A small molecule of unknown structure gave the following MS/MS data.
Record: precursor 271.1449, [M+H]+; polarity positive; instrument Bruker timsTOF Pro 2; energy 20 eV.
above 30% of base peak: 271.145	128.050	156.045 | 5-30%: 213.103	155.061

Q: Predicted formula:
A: C16H18N2O2
Q: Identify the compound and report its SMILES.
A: CC1COCC(C)N1C(=O)c1nccc2ccccc12
